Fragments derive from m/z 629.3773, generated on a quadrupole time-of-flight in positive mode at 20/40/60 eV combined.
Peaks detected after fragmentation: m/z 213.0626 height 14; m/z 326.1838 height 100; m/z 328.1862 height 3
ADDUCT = [2M+Na]+
FORMULA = C17H25N3O2
